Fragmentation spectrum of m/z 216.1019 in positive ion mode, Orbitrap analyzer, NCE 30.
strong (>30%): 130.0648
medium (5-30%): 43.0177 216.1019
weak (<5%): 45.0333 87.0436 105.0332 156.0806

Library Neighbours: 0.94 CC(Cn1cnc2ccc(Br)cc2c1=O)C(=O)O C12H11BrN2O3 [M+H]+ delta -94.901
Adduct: [M+H-H2O]+
Formula: C13H15NO3
Fragments: 130.0648 C9H8N+, 43.0177 C2H3O+
Rdbe: 7
Groups: carboxylic acid, amide, benzene ring, piperidine
Smiles: O=C(O)C1CCCN(C(=O)c2ccccc2)C1
